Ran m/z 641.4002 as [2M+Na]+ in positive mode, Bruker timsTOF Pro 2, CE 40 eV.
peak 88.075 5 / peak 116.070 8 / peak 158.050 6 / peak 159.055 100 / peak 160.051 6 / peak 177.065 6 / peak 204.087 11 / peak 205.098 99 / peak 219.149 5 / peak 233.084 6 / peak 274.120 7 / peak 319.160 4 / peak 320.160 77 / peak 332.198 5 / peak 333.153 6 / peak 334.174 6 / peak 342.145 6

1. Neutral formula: C16H27N3O3
2. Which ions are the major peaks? 205.098 C11H13N2O2+, 177.065 C9H9N2O2+, 160.051 C8H6N3O+
3. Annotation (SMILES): CCC1(C)CN(C(=O)NCC(C)c2c(C)noc2C)CCO1
